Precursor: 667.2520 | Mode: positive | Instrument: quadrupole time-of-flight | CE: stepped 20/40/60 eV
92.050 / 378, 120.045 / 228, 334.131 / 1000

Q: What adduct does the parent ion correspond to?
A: [2M+H]+
Q: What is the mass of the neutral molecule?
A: 333.1226
Q: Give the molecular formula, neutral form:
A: C18H15N5O2
Q: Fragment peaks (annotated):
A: 334.131 C18H16N5O2+, 92.050 C6H6N+
Q: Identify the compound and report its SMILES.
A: [nH]1cc(C)n(-c2cccc(-c3noc(-c4ncccc4C)n3)c2)c1=O
Q: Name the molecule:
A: 5-methyl-1-{3-[5-(3-methylpyridin-2-yl)-1,2,4-oxadiazol-3-yl]phenyl}-2,3-dihydro-1H-imidazol-2-one
